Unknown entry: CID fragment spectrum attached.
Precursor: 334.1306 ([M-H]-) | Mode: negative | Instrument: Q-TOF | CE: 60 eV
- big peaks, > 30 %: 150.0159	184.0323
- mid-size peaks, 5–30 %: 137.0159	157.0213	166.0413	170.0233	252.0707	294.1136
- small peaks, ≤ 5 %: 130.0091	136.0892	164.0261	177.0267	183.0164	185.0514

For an [M-H]- ion, the uncharged species has mass 334.1306 + 1.0073 = 335.1379 Da.
Neutral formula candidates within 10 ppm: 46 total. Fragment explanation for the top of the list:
C9H19FN9O2P -1.4 ppm, 89%
C16H16F3N5 +6.3 ppm, 97%
C9H24F2N5O2PS +6.7 ppm, 86%
The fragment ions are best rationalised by C16H16F3N5 (delta +6.3 ppm, RDBE 10).
Fragment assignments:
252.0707 C13H7FN5-, loss of C3H8F2
177.0267 C9H3F2N2-, loss of C7H12FN3
170.0233 C8H3F3N-, loss of C8H12N4
157.0213 C9H2FN2-, loss of C7H13F2N3
150.0159 C8H2F2N-, loss of C8H13FN4
Observed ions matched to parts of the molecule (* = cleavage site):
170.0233 *c1cc(C#N)ccc1C(F)(F)F
Confirmed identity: 3-[({5H,6H,7H,8H,9H-[1,2,4]triazolo[4,3-a]azepin-3-yl}methyl)amino]-4-(trifluoromethyl)benzonitrile, C16H16F3N5, N#Cc1ccc(C(F)(F)F)c(NCc2nnc3n2CCCCC3)c1
